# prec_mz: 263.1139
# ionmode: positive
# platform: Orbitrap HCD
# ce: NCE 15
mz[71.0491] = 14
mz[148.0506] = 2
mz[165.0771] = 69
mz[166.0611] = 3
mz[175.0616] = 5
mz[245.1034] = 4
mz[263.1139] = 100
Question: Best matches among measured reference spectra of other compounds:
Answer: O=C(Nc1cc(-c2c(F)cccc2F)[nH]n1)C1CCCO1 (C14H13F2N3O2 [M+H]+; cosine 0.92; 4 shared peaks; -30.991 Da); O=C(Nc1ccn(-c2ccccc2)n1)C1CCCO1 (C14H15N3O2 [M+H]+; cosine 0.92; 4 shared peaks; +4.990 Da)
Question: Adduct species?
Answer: [M+H]+
Question: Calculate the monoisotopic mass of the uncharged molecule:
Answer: 262.1066
Question: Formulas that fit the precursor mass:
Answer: C12H14N4O3 (+0.1 ppm), C12H22O2S2 (+1.9 ppm), C9H18ClF3N2O (+2.5 ppm), C8H18F3N2O2P (+3.1 ppm), C9H15FN4O4 (-4.2 ppm); 8 CHNOPSFCl formulas within 5 ppm
Question: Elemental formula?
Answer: C12H14N4O3
Question: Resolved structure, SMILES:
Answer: c1coc(-c2n[nH]c(CNC(=O)C3CCCO3)n2)c1
